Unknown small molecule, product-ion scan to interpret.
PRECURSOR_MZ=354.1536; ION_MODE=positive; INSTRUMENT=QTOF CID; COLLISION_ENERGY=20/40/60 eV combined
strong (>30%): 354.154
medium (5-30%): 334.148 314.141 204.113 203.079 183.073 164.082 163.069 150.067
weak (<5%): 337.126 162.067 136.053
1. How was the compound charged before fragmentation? [M+H]+
2. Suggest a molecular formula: C16H18F3N5O
3. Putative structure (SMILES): O=c1c(NCC2CCc3nc(C(F)(F)F)cn3C2)nccn1C1CC1
